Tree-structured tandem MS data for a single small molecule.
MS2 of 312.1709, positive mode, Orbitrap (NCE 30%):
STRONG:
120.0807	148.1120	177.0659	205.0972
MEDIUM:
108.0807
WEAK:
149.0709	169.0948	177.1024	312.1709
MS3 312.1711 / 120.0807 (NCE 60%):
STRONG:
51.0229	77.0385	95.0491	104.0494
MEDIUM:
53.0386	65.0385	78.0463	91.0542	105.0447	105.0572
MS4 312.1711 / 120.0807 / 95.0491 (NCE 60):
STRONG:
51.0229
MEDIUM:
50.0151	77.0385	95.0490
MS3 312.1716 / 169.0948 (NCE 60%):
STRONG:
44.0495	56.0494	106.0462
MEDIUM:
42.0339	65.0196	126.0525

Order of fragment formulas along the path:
C18H22N3O2+, minus C10H12N2O2 gives C8H10N+
adduct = [M+H]+
formula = C18H21N3O2
smiles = C1(=O)COc2cccc(NCCCN(C)c3ccccc3)c2N1
